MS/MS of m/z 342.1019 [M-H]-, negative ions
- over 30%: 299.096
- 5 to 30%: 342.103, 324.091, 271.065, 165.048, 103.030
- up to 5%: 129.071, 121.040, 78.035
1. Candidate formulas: C15H21NO6S (+0.6 ppm), C18H18ClN3O2 (+1.2 ppm), C10H23Cl2N7S (-6.1 ppm), C12H25NO6S2 (-9.2 ppm); 66 CHNOPSFCl formulas within 10 ppm
2. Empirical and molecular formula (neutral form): C18H18ClN3O2
3. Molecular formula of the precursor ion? C18H17ClN3O2-
4. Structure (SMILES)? NC(=O)c1ncccc1C(=O)NCC1(c2ccc(Cl)cc2)CCC1
5. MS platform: Bruker timsTOF Pro 2
6. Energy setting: stepped 20/40/60 eV
7. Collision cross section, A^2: 183.2
